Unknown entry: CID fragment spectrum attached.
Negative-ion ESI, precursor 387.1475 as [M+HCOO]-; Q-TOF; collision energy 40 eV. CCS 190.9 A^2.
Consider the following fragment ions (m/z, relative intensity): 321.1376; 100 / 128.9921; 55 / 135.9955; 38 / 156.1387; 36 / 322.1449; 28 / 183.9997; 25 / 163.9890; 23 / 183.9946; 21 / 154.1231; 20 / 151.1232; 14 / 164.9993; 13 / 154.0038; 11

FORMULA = C17H24ClFN2O2
SMILES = CC(C)C1(CO)CCCN(C(=O)NCc2ccc(Cl)cc2F)C1
